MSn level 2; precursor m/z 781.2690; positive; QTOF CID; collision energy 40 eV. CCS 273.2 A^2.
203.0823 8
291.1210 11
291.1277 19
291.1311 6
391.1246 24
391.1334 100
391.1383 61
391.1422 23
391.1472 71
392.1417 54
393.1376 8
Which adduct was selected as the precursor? [2M+H]+. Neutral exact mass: 390.1304. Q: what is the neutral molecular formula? C19H17F3N4O2.
